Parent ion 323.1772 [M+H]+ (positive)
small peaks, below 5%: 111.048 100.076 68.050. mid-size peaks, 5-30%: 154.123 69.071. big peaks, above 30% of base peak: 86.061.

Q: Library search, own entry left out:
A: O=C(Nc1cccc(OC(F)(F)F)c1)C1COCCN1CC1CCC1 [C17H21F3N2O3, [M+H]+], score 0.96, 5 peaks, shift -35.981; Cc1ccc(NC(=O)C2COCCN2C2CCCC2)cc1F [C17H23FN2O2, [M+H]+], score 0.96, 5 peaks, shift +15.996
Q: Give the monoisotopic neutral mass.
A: 322.1693
Q: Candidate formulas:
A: C17H23FN2O3 (+2.0 ppm), C17H26N2O2S (-4.9 ppm), C17H26ClF3 (+7.5 ppm), C15H23ClN6 (+8.2 ppm); 28 CHNOPSFCl formulas within 10 ppm
Q: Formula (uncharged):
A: C17H23FN2O3
Q: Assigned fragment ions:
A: 154.123 C9H16NO+; 111.048 C6H6FN+; 86.061 C4H8NO+; 69.071 C5H9+
Q: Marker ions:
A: 100.076 = methylene-morpholinium
Q: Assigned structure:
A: COc1cc(NC(=O)C2COCCN2CC2CCC2)ccc1F
Q: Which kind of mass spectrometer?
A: Bruker timsTOF Pro 2
Q: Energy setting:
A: 60 eV
Q: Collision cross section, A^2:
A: 180.0
